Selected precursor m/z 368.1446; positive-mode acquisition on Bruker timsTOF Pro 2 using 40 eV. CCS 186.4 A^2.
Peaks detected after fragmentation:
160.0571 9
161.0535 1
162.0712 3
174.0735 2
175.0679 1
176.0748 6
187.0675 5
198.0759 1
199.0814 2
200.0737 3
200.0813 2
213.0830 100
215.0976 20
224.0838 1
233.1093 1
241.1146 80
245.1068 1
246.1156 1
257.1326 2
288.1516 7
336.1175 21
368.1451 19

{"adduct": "[M+H]+", "neutral_mass": "367.1366", "precursor_ion": "C17H23FN3O3S+", "fragments": "336.1175 C16H19FN3O2S+; 241.1146 C15H14FN2+; 213.0830 C13H10FN2+", "neutral_losses": "CH4O (methanol) to 336.1175", "formula": "C17H22FN3O3S", "rdbe": "8", "groups": "methoxy; aniline nitrogen; sulfonamide; benzene ring; pyridine; piperidine; aryl fluoride", "smiles": "c1(COC)cc(N2CCC(NS(C)(=O)=O)CC2)c2cc(F)ccc2n1"}
